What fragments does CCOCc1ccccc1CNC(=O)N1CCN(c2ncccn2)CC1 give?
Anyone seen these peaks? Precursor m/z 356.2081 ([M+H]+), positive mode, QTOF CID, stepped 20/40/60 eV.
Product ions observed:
dominant (above 30% of base peak):
310.1668 191.0933 165.1142 149.0832 148.0876 146.0612 122.0719
intermediate (5-30%):
163.0983 105.0705 95.0607 91.0547 79.0292
Collision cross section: 187.8
